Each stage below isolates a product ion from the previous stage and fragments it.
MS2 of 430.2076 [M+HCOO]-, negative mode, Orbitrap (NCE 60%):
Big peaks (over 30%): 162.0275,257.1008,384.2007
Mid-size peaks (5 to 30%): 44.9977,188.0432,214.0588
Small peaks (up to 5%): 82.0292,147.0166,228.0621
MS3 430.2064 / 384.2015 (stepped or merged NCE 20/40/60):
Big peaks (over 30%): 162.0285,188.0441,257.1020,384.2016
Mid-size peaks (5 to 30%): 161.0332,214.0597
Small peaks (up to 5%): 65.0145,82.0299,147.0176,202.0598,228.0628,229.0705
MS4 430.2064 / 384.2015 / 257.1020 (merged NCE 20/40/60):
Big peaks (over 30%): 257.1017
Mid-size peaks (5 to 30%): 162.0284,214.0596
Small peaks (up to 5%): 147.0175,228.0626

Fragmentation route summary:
C19H27F3N5O3-, minus CH2O2 gives C18H25F3N5O-, minus C7H13NO gives C11H12F3N4-
Formula: C18H26F3N5O
Smiles: O=C(CN1CCC(Nc2cc(C(F)(F)F)ncn2)CC1)N1CCCCCC1
